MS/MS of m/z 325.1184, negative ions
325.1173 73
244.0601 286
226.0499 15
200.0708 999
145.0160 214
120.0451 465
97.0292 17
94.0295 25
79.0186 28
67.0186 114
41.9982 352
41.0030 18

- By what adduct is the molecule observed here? [M-H]-
- Exact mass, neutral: 326.1267
- Which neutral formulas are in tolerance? C12H19N6O3P (+0.2 ppm), C16H20F2N2OS (-2.3 ppm), C18H18N2O4 (-3.0 ppm); 27 CHNOPSFCl formulas within 5 ppm
- Suggest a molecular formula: C18H18N2O4
- Peak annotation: 200.0708 C12H10NO2-, 120.0451 C7H6NO-, 41.9982 CNO-
- Give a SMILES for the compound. C(C)(C)CNC(=O)c1ccc2c(c1)C(=O)N(Cc1ccco1)C2=O
- Which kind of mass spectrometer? Orbitrap ID-X, MSn scans merged into one pseudo-MS2
- Collision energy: merged NCE 20/30/40/60
